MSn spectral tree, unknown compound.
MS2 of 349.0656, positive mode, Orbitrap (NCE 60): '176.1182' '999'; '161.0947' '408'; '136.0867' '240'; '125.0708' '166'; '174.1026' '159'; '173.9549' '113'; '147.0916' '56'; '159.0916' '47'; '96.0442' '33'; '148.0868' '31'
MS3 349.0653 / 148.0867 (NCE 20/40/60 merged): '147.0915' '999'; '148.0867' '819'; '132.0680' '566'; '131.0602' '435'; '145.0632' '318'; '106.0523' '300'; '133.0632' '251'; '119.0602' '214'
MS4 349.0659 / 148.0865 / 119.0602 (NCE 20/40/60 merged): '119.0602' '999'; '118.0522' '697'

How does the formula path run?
C15H18BrN4O+, minus C7H8BrNO gives C8H10N3+, minus CH3N gives C7H7N2+
Q: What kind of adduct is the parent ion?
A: [M+H]+
Q: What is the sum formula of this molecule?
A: C15H17BrN4O
Q: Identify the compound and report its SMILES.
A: CCc1cnc(N2CCC(Oc3ccncc3Br)C2)nc1
